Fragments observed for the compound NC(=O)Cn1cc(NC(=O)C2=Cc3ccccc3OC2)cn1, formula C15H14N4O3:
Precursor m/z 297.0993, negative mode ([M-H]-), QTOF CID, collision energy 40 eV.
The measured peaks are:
{131.050, 100} = C9H7O-
{130.042, 10} = C7H4N3-
{103.056, 10} = C8H7-
CCS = 174.0
